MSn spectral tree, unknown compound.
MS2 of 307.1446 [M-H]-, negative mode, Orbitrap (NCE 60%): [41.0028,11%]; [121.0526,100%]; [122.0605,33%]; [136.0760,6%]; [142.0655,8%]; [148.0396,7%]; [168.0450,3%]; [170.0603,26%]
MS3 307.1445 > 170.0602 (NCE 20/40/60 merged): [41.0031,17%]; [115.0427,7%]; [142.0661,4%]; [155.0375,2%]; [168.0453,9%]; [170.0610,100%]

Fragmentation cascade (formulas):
C19H19N2O2- -(C8H11NO)-> C11H8NO-
{"formula": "C19H20N2O2", "name": "3-(1H-INDOL-4-YL)-N-(2-METHOXY-5-METHYLPHENYL)PROPANAMIDE", "smiles": "COc1ccc(C)cc1NC(=O)CCc1cccc2[nH]ccc12"}
